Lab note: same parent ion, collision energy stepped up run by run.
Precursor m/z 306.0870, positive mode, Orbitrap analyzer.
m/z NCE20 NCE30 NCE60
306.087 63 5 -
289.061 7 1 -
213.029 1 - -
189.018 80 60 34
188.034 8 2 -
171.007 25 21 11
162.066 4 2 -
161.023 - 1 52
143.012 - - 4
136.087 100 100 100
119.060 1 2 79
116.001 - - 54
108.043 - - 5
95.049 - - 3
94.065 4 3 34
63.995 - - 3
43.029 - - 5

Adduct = [M+H]+
Fragments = 171.007 C5H4ClN4O+; 136.087 C7H10N3+; 119.060 C7H7N2+; 94.065 C6H8N+
Formula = C12H12ClN7O
Smiles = NC(=NC(=O)c1nc(Cl)c(N)nc1N)Nc1ccccc1
Name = 3,5-diamino-6-chloro-N-(N-phenylcarbamimidoyl)pyrazine-2-carboxamide
